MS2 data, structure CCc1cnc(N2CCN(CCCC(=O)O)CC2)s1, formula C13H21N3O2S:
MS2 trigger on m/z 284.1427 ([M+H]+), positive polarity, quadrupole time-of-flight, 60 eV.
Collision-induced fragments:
high [>30%]	86.007 [C3H4NS+], 113.030 [C5H7NS+], 114.039 [C5H8NS+], 128.054, 138.026 [C6H6N2S+], 139.033 [C6H7N2S+], 140.041 [C6H8N2S+], 141.049 [C6H9N2S+], 155.064 [C7H11N2S+]
mid [5-30%]	84.082 [C5H10N+], 85.011, 87.028, 87.045 [C4H7O2+], 99.015 [C4H5NS+], 113.018 [C4H5N2S+], 153.049 [C7H9N2S+]
